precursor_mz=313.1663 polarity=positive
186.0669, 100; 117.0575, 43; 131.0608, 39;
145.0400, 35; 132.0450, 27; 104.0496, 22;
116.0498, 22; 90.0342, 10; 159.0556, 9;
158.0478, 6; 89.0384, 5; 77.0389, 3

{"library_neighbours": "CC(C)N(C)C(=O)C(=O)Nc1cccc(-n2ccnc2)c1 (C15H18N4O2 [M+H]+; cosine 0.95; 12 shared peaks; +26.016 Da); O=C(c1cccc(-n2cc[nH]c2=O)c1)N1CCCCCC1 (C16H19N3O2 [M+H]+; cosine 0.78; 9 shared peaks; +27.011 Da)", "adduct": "[M+H]+", "candidate_formulas": "C17H20N4O2 (+1.3 ppm), C9H24N6O4S (+3.4 ppm), C12H20F4N4O (+5.4 ppm), C10H25N4O5P (+8.9 ppm); 32 CHNOPSFCl formulas within 10 ppm", "formula": "C17H20N4O2", "fragments": "186.0669 C10H8N3O+, 132.0450 C8H6NO+, 104.0496 C7H6N+", "rdbe": "10", "smiles": "C=C(C)CN(CC)C(=O)C(=O)Nc1cccc(-n2ccnc2)c1", "instrument": "Bruker timsTOF Pro 2", "collision_energy": "60 eV", "ccs": "186.9"}
